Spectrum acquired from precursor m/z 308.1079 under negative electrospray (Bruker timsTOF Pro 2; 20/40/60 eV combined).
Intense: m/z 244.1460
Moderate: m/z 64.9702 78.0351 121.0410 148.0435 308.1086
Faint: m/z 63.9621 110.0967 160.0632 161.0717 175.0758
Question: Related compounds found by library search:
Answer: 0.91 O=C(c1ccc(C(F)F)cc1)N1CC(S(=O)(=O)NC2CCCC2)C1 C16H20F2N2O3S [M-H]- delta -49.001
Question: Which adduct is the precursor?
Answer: [M-H]-
Question: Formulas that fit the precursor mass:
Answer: C14H19N3O3S (+1.5 ppm), C11H20FN3O4S (-2.2 ppm), C10H19N3O8 (-6.6 ppm), C16H17F2NO3 (-8.0 ppm); 38 CHNOPSFCl formulas within 10 ppm
Question: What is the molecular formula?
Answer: C14H19N3O3S
Question: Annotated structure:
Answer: O=C(c1cccnc1)N1CC(S(=O)(=O)NC2CCCC2)C1
